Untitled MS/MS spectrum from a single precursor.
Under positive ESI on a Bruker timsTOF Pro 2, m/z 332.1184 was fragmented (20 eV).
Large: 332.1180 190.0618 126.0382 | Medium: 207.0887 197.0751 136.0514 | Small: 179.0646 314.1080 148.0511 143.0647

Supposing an [M+H]+ ion, M works out to 332.1184 - 1.0073 = 331.1111 Da.
Elemental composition C15H17N5O2S (+2.5 ppm, RDBE 10), picked from 61 formulas within 10 ppm.
Fragment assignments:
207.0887 C9H11N4O2+, loss of C6H7NS
197.0751 C9H13N2OS+, loss of C6H5N3O
190.0618 C9H8N3O2+, loss of C6H10N2S
179.0646 C9H11N2S+, loss of C6H7N3O2
136.0514 C6H6N3O+, loss of C9H12N2OS
126.0382 C6H8NS+, loss of C9H10N4O2
Suggested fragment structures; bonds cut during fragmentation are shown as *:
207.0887 *NC(=O)CCn1nc2ccccn2c1=O
197.0751 *CCC(=O)NCCc1nc(C)cs1
190.0618 *C(=O)CCn1nc2ccccn2c1=O
136.0514 *n1nc2ccccn2c1=O
Answer: N-[2-(4-methyl-1,3-thiazol-2-yl)ethyl]-3-{3-oxo-2H,3H-[1,2,4]triazolo[4,3-a]pyridin-2-yl}propanamide; C15H17N5O2S; Cc1csc(CCNC(=O)CCn2nc3ccccn3c2=O)n1
